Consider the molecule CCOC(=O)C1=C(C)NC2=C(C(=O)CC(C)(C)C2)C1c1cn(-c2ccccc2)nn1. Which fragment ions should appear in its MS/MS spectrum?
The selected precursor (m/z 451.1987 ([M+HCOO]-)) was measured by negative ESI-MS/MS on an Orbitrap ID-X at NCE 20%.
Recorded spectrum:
116.050 100 C8H6N-
144.056 44 C8H6N3-
405.193 11
